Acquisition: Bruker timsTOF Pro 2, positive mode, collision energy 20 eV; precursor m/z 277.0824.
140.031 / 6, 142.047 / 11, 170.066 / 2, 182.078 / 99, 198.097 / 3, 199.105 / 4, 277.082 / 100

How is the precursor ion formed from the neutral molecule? [M+H]+
Candidate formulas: C11H14F2N2O2S (+2.6 ppm), C16H11F3O (-3.9 ppm), C11H17O6P (-4.2 ppm), C11H17FN2OS2 (-5.5 ppm), C7H17ClN2O7 (+9.8 ppm); 39 CHNOPSFCl formulas within 10 ppm
Molecular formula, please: C11H14F2N2O2S
Major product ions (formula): 199.105 C10H13F2N2+, 182.078 C10H10F2N+, 142.047 C7H6F2N+, 140.031 C7H4F2N+
Identify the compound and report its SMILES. CS(=O)(=O)NC1CCN(c2c(F)cccc2F)C1
